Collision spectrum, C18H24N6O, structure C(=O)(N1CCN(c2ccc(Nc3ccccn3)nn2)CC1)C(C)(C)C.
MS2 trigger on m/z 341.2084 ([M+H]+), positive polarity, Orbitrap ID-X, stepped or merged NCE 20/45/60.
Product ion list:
>30%: 57.0699 [C4H9+],257.1510 [C13H17N6+],341.2083 [C18H25N6O+]
5-30%: 171.0666 [C9H7N4+],214.1090 [C11H12N5+]
<5%: 96.0443 [C5H6NO+],156.0555 [C9H6N3+],255.1354 [C13H15N6+]
